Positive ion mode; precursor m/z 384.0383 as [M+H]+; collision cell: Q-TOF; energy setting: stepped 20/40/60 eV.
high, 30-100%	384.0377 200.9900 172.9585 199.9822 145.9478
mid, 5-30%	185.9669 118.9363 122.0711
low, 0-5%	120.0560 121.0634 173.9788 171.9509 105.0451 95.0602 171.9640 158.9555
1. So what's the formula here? C15H18BrN3O2S
2. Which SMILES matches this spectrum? CC(C)c1ccc(S(=O)(=O)N2CCCn3ncc(Br)c32)cc1
